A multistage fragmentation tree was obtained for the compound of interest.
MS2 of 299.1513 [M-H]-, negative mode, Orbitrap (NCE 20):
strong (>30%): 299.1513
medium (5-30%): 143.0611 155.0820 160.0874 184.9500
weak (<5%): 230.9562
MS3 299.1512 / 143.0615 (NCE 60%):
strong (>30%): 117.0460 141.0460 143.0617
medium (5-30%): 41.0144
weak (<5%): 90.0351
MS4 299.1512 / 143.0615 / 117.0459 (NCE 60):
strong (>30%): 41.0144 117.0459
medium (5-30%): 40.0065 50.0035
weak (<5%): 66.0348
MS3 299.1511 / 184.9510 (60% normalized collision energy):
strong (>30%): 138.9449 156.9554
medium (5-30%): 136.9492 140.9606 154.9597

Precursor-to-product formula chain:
C16H19N4O2-, minus C7H12N2O2 gives C9H7N2-, minus C2H2 gives C7H5N2-
So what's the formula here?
C16H20N4O2
Best-matching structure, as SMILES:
CC(NC(=O)C1CCN(C)C(=O)C1)c1nc2ccccc2[nH]1
